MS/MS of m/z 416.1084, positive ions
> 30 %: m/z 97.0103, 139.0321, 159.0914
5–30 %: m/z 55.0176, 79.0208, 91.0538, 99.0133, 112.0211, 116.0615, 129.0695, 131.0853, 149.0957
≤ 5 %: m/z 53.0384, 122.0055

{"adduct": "[M+H]+", "neutral_mass": "415.1024", "formula": "C20H21N3O3S2", "precursor_ion": "C20H22N3O3S2+", "rdbe": "12", "smiles": "c1csc(Cc2noc(C3CN(S(=O)(=O)c4ccc5c(c4)CCCC5)C3)n2)c1", "instrument": "Orbitrap ID-X", "collision_energy": "NCE 60%"}
